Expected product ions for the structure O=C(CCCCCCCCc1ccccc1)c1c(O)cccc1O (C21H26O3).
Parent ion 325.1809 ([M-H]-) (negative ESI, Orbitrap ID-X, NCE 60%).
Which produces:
#M/Z;Relative
325.181;22
307.170;16
257.155;48
233.154;8
146.037;57
135.008;47
133.029;8
122.037;8
109.029;100
91.019;53
67.019;9
65.039;19
